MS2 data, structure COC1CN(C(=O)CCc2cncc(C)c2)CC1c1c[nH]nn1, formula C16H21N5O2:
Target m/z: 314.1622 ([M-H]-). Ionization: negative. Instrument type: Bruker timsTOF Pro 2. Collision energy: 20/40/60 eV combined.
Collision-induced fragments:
{"data": [[107.049,3],[108.057,8,"C5H6N3-"],[135.067,15,"C6H7N4-"],[167.094,100,"C7H11N4O-"],[282.137,4,"C15H16N5O-"],[314.162,48,"C16H20N5O2-"]]}
